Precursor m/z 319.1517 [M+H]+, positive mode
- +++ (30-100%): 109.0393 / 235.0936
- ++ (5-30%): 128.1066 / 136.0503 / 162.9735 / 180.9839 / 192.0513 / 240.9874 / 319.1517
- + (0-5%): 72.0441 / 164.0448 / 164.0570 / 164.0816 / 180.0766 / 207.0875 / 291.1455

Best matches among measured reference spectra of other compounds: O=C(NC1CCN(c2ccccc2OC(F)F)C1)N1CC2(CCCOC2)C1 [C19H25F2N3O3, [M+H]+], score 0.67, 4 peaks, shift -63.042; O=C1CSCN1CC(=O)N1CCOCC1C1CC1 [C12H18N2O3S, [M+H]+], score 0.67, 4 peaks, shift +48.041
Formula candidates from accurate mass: C14H18N6O3 (+1.2 ppm), C11H19FN6O4 (-2.4 ppm), C13H22F4O4 (-3.1 ppm), C11H25ClF2N4S (-3.9 ppm), C12H23N4O4P (-4.0 ppm); 20 CHNOPSFCl formulas within 5 ppm
Best-fit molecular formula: C14H18N6O3
Looking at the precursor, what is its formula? C14H19N6O3+
Which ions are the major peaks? 235.0936 C9H11N6O2+, 192.0513 C7H6N5O2+, 128.1066 C7H14NO+
Which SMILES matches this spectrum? Cn1ncc2c(=O)n(CC(=O)N3CCOCC3C3CC3)nnc21
Instrument: Orbitrap ID-X
Collision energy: 15% (normalized)
